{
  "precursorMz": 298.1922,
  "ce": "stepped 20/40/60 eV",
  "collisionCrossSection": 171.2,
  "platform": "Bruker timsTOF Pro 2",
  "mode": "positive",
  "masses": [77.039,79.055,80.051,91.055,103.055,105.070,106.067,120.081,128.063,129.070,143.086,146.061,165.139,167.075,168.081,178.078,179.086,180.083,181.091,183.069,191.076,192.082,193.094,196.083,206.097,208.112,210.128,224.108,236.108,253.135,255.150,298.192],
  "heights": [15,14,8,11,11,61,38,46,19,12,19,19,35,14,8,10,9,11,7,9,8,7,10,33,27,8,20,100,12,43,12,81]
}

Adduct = [M+H]+
Precursor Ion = C18H24N3O+
Fragments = 253.135 C16H17N2O+, 224.108 C15H14NO+, 165.139 C10H17N2+, 146.061 C9H8NO+, 120.081 C8H10N+, 106.067 C7H8N+, 105.070 C8H9+, 77.039 C6H5+
Neutral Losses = C2H7N (dimethylamine or ethylamine) to 253.135
Diagnostic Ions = 77.039 = phenyl
Formula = C18H23N3O
Rdbe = 9
Smiles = CN(C)Cc1cccc(CNC(=O)c2[nH]ccc2C2CC2)c1
Name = 3-cyclopropyl-N-({3-[(dimethylamino)methyl]phenyl}methyl)-1H-pyrrole-2-carboxamide
